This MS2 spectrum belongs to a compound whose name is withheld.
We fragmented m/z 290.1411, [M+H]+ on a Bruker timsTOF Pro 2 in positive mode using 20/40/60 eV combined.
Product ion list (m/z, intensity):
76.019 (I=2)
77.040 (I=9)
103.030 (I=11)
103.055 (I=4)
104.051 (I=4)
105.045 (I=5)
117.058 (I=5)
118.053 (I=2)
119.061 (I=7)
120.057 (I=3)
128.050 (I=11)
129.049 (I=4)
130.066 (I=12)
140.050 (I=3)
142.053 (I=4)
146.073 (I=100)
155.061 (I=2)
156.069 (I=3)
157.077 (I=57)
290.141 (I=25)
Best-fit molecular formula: C17H15N5. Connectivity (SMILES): CN(Cc1cnn(-c2ccccc2)c1)c1ccc(C#N)cn1.
